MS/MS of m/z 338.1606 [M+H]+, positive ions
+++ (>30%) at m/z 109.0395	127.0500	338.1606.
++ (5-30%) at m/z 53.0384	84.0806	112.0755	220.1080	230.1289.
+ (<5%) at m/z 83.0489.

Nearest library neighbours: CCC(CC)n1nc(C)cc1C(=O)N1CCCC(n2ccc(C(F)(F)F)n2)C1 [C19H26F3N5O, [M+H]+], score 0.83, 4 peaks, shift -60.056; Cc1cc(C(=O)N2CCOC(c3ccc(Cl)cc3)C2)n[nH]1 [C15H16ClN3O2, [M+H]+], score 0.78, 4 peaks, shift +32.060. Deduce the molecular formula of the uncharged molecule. C18H19N5O2. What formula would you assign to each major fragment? 230.1289 C13H16N3O+, 112.0755 C6H10NO+, 109.0395 C5H5N2O+, 84.0806 C5H10N+, 53.0384 C4H5+. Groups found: amide, benzene ring, pyrrolidine, pyrazole. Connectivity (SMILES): C1(C)CN(C(=O)c2cc(C)[nH]n2)CC1c1nc(-c2ccccc2)no1. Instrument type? Orbitrap ID-X. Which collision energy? NCE 20/30/60 merged.
